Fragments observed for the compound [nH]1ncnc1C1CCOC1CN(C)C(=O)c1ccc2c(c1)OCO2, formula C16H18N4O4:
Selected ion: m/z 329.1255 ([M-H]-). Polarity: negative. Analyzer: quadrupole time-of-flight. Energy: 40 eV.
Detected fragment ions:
91.0198 : 39 <C6H3O->, 107.0485 : 3 <C7H7O->, 108.0568 : 5 <C5H6N3->, 120.0565 : 56 <C6H6N3->, 121.0301 : 100 <C7H5O2->, 122.0718 : 11 <C6H8N3->,
135.0675 : 5 <C6H7N4->, 148.0407 : 22 <C8H6NO2->, 150.0669 : 2 <C7H8N3O->, 178.0510 : 85 <C9H8NO3->, 181.1091 : 7 <C8H13N4O->, 204.0666 : 3 <C11H10NO3->,
329.1273 : 2 <C16H17N4O4->
CCS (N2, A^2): 172.3
